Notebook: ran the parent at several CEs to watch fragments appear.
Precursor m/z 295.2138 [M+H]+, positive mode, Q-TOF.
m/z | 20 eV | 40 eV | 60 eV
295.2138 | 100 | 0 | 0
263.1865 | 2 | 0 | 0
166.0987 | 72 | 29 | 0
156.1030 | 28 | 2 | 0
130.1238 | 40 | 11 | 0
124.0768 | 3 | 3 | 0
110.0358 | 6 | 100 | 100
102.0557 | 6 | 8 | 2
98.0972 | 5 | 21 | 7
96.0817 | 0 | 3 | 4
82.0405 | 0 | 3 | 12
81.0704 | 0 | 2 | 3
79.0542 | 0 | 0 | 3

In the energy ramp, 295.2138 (C15H27N4O2+) starts as the base peak and 110.0358 (C4H4N3O+) ends as it.
FRAGMENTS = 166.0987 C8H12N3O+, 156.1030 C8H14NO2+, 130.1238 C7H16NO+, 110.0358 C4H4N3O+, 98.0972 C6H12N+, 82.0405 C3H4N3+
FORMULA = C15H26N4O2
SMILES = COCC1CCCN(C(=O)Nc2cnn(CC(C)C)c2)C1
